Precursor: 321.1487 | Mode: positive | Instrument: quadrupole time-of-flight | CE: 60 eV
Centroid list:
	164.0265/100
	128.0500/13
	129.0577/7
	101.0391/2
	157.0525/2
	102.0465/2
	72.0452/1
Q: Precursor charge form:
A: [M+H]+
Q: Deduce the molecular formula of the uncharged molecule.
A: C16H21ClN4O
Q: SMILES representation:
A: C1CNCCN1CCNC(=O)Cc1c[nH]c2cc(Cl)ccc12
Q: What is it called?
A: 2-(6-chloro-1H-indol-3-yl)-N-[2-(piperazin-1-yl)ethyl]acetamide
